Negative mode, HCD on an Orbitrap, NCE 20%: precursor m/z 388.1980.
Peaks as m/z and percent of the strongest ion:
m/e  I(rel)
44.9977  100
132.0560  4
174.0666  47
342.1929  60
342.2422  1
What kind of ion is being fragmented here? [M+HCOO]-. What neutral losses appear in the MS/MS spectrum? CH2O2 (formic acid from the adduct) to 342.1929. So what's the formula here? C18H25N5O2. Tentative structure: c1ccc(NC(=O)NCCC2CCN(C)CC2)cc1-c1noc(C)n1.
